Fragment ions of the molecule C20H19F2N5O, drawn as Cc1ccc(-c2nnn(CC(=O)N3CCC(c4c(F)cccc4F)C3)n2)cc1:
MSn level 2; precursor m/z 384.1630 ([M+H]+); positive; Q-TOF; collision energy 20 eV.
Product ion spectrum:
big peaks (>30%): 384.164 [C20H20F2N5O+] / 224.088 [C12H12F2NO+]
mid-size peaks (5-30%): 356.157 / 341.147 / 239.100 / 196.094 [C11H12F2N+] / 182.078 [C10H10F2N+] / 167.067 [C10H9F2+]
small peaks (<5%): 267.106 / 211.104 / 210.073 [C11H10F2NO+] / 208.094 [C12H12F2N+] / 127.036 [C7H5F2+]
